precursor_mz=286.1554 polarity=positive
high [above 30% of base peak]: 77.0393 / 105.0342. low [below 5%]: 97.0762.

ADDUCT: [M+H]+
NEUTRAL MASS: 285.1477
CANDIDATE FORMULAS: C16H19N3O2 (+1.4 ppm), C11H19F4N3O (+6.0 ppm), C10H21F2N3O4 (-6.6 ppm); 22 CHNOPSFCl formulas within 10 ppm
FORMULA: C16H19N3O2
FRAGMENTS: 105.0342 C7H5O+, 77.0393 C6H5+
SMILES: CCn1cc(C2CN(C(=O)c3ccccc3)CCO2)cn1
NAME: 4-benzoyl-2-(1-ethyl-1H-pyrazol-4-yl)morpholine
INSTRUMENT: Bruker timsTOF Pro 2
COLLISION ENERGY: 60 eV
CCS: 169.7
